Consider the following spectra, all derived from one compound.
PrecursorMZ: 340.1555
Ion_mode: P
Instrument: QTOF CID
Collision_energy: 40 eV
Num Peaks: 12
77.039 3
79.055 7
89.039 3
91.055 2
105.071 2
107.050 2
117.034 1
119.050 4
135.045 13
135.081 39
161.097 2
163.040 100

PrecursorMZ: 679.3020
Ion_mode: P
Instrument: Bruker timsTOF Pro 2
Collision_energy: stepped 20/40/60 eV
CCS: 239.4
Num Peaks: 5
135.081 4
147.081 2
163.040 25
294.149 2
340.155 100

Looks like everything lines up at 339.1482 from 340.1555 as [M+H]+; 339.1474 from 679.3020 as [2M+H]+ neutral.
Formula: C20H21NO4
Fragments: from the [2M+H]+ precursor, 340.155 C20H22NO4+, 163.040 C9H7O3+, 135.081 C9H11O+
Smiles: COc1ccc2c(c1)N(C(=O)c1cccc(CC(=O)O)c1)CCCC2
